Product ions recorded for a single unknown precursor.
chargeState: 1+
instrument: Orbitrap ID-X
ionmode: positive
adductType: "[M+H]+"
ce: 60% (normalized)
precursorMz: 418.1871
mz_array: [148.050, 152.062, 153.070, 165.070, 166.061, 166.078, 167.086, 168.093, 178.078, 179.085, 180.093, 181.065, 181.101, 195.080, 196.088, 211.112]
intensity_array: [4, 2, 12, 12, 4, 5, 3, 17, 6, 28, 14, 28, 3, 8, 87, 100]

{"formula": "C23H23N5O3", "smiles": "COc1ccc(C(NC(=O)NCc2nc(-c3ccco3)n[nH]2)c2ccc(C)cc2)cc1"}
